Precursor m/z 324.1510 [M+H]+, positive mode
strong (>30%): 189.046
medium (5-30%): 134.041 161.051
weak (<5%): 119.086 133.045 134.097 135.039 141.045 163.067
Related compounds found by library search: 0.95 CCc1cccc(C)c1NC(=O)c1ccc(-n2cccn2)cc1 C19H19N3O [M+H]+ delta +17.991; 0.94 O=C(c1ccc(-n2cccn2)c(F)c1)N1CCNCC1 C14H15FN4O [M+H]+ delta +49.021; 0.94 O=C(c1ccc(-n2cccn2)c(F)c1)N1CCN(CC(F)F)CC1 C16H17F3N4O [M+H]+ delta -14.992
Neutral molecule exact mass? 323.1434
Possible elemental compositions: C19H18FN3O (+1.0 ppm), C18H23ClFNO (-4.6 ppm), C12H15F2N9 (+5.8 ppm); 36 CHNOPSFCl formulas within 10 ppm
Which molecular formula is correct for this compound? C19H18FN3O
Assign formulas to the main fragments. 189.046 C10H6FN2O+; 163.067 C9H8FN2+; 161.051 C9H6FN2+
Anyone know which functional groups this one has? amide, benzene ring, pyrazole, aryl fluoride
2D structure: C(C)c1cccc(C)c1NC(=O)c1ccc(-n2cccn2)c(F)c1
Instrument: Bruker timsTOF Pro 2
Collision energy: 40 eV
Collision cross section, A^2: 257.8
